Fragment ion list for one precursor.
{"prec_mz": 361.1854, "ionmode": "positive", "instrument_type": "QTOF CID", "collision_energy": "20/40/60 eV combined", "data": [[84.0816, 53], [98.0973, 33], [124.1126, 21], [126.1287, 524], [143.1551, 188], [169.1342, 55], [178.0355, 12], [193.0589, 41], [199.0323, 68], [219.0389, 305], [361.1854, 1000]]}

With [M+H]+ as the ion type, we get M = 361.1854 - 1.0073 = 360.1781.
Tolerance 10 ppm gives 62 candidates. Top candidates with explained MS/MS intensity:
C17H27F2N2O2P +0.8 ppm, 100%
C16H23F3N4O2 +2.3 ppm, 100%
C14H20N10O2 +2.9 ppm, 95%
Parsimony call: C16H23F3N4O2 (+2.3 ppm, RDBE 6) beats C17H27F2N2O2P, which covers the fragments equally but needs more heteroatom kinds.
Fragment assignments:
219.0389 C8H6F3N2O2+, loss of C8H18N2
199.0323 C8H5F2N2O2+, loss of C8H19FN2
193.0589 C7H8F3N2O+, loss of C9H16N2O
169.1342 C9H17N2O+, loss of C7H7F3N2O
143.1551 C8H19N2+, loss of C8H5F3N2O2
126.1287 C8H16N+, loss of C8H8F3N3O2
84.0816 C5H10N+, loss of C11H14F3N3O2; tetrahydropyridinium (piperidine type)
Confirmed: CCCN1CCC(NC(=O)Nc2cnc(C(F)(F)F)cc2OC)CC1 (C16H23F3N4O2).
